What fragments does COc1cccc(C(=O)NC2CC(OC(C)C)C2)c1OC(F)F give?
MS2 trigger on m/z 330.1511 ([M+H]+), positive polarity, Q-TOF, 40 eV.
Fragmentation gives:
INTENSE (30-100%) | 151.039 [C8H7O3+] / 201.036 [C9H7F2O3+]
MODERATE (5-30%) | 73.045 / 80.050 [C5H6N+] / 119.013 [C7H3O2+] / 138.012 [C7H3FO2+] / 150.055 [C8H8NO2+] / 153.035 [C8H6FO2+]
FAINT (0-5%) | 77.039 / 100.056 / 105.034 [C7H5O+] / 123.024 [C7H4FO+]
Collision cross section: 172.4
